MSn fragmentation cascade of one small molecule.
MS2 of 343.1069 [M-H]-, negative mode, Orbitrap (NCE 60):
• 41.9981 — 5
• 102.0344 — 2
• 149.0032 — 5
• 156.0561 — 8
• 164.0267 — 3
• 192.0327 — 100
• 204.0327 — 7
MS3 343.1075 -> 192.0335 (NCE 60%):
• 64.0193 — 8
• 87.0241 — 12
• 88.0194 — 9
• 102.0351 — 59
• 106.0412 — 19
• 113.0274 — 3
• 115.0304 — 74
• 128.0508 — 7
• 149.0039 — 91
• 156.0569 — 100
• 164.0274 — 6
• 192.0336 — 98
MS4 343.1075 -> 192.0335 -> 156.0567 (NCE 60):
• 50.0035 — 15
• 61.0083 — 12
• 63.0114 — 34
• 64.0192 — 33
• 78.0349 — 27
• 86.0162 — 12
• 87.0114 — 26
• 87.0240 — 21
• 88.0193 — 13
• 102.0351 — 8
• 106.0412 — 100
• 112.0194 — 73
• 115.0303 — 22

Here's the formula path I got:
C16H16ClN6O- -(C7H9N3O)-> C9H7ClN3- -(ClH)-> C9H6N3-
What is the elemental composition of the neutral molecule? C16H17ClN6O. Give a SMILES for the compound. Cc1nn(C)cc1C(=O)NCCc1nc(-c2ccc(Cl)cc2)n[nH]1.
